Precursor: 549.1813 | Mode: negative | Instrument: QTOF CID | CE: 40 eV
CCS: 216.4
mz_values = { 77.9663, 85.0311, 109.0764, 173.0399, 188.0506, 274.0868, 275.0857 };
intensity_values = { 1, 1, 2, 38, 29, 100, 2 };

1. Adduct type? [2M-H]-
2. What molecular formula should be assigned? C10H17N3O4S
3. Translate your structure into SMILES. CC(C)n1cc(S(=O)(=O)NC(C)(C)C(=O)O)cn1
